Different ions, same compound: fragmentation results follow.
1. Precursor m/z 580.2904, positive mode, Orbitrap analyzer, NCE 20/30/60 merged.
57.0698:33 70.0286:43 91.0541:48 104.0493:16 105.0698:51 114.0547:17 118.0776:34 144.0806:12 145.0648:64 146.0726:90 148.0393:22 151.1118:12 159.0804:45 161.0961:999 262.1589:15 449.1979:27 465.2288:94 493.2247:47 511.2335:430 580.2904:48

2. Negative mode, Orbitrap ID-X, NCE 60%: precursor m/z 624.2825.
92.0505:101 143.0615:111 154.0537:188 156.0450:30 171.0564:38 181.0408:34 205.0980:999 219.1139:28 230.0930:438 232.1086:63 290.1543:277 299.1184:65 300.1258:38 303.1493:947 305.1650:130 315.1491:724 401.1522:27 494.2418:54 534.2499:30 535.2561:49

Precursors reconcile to 579.2831 from 580.2904 as [M+H]+; 579.2843 from 624.2825 as [M+HCOO]-.
formula: C34H37N5O4
fragments: from the [M+H]+ precursor, 465.2288 C29H29N4O2+, 161.0961 C11H13O+, 146.0726 C10H10O+, 145.0648 C10H9O+, 91.0541 C7H7+
class: Benzenoids > Benzene and substituted derivatives > Anilides
smiles: Cc1c(NC(=O)c2ccc(C(C)(C)C)cc2)cccc1-c1cn(C)c(=O)c(Nc2ccc(C(=O)N3CCOCC3)cc2)n1
